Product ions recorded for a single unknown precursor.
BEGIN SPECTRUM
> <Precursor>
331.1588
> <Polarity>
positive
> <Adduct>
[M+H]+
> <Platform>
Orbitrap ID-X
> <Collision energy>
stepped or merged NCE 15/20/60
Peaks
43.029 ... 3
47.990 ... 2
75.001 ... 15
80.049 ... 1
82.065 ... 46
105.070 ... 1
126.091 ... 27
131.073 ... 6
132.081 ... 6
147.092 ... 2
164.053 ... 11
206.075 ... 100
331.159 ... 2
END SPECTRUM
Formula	C17H22N4OS
Smiles	C(=O)(CCC1CCNC1)Nc1nnc(-c2cc(C)cc(C)c2)s1
